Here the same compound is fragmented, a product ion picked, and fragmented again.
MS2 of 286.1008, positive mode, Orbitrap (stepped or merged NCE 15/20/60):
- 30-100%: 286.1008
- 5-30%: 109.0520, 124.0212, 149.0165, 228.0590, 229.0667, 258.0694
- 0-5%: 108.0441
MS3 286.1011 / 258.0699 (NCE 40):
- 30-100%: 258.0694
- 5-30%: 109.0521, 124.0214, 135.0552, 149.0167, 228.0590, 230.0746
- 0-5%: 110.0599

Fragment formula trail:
C15H16N3OS+, minus C2H4 gives C13H12N3OS+
- What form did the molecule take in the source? [M+H]+
- What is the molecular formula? C15H15N3OS
- Best-matching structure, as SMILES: c12cc(C)sc1ncnc2Nc1ccc(OCC)cc1
